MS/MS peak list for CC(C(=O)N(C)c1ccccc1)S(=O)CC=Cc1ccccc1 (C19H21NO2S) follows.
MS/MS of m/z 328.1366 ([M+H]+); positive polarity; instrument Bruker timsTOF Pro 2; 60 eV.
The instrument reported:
strong (>30%): 91.055 [C7H7+] 115.055 [C9H7+] 117.070 [C9H9+]
